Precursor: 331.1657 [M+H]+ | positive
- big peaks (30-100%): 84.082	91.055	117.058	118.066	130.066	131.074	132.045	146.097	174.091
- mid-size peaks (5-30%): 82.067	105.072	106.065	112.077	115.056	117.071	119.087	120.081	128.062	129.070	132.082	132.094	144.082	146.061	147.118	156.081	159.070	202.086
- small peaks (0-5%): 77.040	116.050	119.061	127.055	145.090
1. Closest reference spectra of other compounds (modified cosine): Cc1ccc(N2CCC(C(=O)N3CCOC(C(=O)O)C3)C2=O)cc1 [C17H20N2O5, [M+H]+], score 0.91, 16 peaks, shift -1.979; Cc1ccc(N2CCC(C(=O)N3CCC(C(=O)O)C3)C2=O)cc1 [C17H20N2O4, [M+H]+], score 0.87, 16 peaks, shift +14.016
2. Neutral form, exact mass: 330.1580
3. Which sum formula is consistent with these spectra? C18H22N2O4
4. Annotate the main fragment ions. 118.066 C8H8N+, 91.055 C7H7+, 84.082 C5H10N+
5. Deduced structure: Cc1ccc(N2CCC(C(=O)N3CCC(C)(C(=O)O)C3)C2=O)cc1
6. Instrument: Bruker timsTOF Pro 2
7. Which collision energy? 60 eV
8. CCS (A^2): 181.3
